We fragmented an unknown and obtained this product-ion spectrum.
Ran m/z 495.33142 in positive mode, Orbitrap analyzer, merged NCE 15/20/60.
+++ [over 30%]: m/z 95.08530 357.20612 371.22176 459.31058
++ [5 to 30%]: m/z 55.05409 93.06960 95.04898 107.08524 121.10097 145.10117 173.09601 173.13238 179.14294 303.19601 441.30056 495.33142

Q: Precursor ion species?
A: [M+H]+
Q: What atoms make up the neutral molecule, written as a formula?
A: C28H46O7
Q: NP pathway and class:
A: Terpenoids / Steroids / Ecdysteroids
Q: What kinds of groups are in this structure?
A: ketone, alcohol, steroid-type tetracycle
Q: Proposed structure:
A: C12CCC3(C)C(C(C)(O)C(O)CC(C)C(C)(C)O)CCC3(O)C1=CC(=O)C1CC(O)C(O)CC12C
Q: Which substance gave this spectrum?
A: Makisteron-A
Q: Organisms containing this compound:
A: Taxus cuspidata, Rhaponticum carthamoides, Tinospora hainanensis, Tinospora cordifolia and others
